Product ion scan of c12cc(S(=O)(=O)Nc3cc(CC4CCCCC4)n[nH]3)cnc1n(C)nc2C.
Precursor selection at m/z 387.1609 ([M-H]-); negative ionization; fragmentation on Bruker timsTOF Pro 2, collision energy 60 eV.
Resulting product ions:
146.073 100 C8H8N3-
210.034 6 C8H8N3O2S-
178.134 4 C10H16N3-
Collision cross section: 196.8
